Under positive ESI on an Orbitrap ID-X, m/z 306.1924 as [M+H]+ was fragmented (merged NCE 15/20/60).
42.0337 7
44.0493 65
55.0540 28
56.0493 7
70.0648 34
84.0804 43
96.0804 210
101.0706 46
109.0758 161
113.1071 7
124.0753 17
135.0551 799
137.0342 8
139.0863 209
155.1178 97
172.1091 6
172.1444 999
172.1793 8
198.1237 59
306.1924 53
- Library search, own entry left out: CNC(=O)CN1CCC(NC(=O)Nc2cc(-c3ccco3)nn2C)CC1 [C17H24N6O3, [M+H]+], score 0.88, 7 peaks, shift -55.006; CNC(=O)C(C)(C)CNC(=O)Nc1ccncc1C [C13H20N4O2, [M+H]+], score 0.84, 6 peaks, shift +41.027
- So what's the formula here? C15H23N5O2
- Marker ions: 84.0804 = tetrahydropyridinium (piperidine type)
- SMILES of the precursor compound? CNC(=O)CN1CCC(NC(=O)Nc2ccnc(C)c2)CC1
